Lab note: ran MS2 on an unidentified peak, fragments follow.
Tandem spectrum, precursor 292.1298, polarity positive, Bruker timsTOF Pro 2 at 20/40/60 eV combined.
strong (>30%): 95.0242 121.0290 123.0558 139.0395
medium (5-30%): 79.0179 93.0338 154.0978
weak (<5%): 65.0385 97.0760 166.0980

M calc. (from [M+H]+): 292.1298 - 1.0073 = 291.1225 Da
Within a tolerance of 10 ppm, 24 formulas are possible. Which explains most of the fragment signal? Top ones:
C11H18FN3O5 -1.8 ppm, 100%
C14H17N3O4 +2.1 ppm, 100%
C8H18N7O3P +5.7 ppm, 100%
Coverage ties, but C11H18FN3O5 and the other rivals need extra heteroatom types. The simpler C14H17N3O4 is right (+2.1 ppm; RDBE 8).
Peak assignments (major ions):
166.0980 C8H12N3O+, loss of C6H6O3
154.0978 C7H12N3O+, loss of C7H6O3
139.0395 C7H7O3+, loss of C7H11N3O
123.0558 C6H7N2O+, loss of C8H11NO3
121.0290 C7H5O2+, loss of C7H13N3O2
95.0242 C4H3N2O+, loss of C10H15NO3
93.0338 C6H5O+, loss of C8H13N3O3
79.0179 C5H3O+, loss of C9H15N3O3
Suggested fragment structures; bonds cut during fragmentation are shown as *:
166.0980 *CN(C)C(=O)c1cnn(CC)c1
154.0978 *N(C)C(=O)c1cnn(CC)c1
139.0395 *Cc1cc(C(=O)O)c(C)o1
123.0558 *C(=O)c1cnn(CC)c1
Correct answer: C(=O)(O)c1cc(CN(C)C(=O)c2cnn(CC)c2)oc1C with formula C14H17N3O4
